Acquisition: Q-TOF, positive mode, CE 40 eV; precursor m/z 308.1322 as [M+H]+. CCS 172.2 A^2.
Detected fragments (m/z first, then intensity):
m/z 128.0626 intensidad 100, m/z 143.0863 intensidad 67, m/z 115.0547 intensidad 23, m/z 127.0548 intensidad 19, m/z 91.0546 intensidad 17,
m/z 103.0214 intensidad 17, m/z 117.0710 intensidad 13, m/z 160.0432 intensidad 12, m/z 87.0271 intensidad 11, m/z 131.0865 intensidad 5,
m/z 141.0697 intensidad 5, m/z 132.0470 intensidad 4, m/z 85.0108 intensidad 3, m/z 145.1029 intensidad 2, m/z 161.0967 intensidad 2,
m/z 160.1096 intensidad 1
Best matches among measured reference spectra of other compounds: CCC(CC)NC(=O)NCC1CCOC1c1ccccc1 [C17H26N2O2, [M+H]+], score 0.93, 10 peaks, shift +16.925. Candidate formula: C16H21NO3S. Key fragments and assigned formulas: 143.0863 C11H11+, 128.0626 C10H8+, 127.0548 C10H7+, 115.0547 C9H7+, 91.0546 C7H7+. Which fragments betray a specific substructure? 91.0546 = benzyl/tropylium. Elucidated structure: O=C(NCC1CCOC1c1ccccc1)C1(O)CCSC1.
